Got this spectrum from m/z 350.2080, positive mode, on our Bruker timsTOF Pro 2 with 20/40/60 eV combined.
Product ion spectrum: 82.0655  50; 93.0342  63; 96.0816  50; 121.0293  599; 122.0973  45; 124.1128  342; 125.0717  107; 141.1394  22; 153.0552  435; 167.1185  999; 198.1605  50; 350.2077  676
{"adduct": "[M+H]+", "neutral_mass": "349.2002", "precursor_ion": "C18H28N3O4+", "fragments": "167.1185 C9H15N2O+, 153.0552 C8H9O3+, 121.0293 C7H5O2+", "formula": "C18H27N3O4", "smiles": "C=CCN1CCC(NC(=O)N(C)Cc2cc(C(=O)OC)c(C)o2)CC1"}
